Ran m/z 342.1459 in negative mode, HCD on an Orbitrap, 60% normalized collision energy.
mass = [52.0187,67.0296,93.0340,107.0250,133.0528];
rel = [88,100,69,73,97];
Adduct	[M-H]-
Candidate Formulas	C18H21N3O4 (-0.1 ppm), C14H25F3NO3P (+2.2 ppm), C12H27Cl2N5O2 (-2.9 ppm), C19H17N7 (-4.0 ppm), C12H30N3O2PS2 (+4.3 ppm); 26 CHNOPSFCl formulas within 5 ppm
Formula	C18H21N3O4
Groups	carboxylic acid; amide; benzene ring; pyrrolidine; pyrazole
Smiles	C(C(=O)N1CCCC1c1ccc(OCC)cc1)n1ccc(C(=O)O)n1
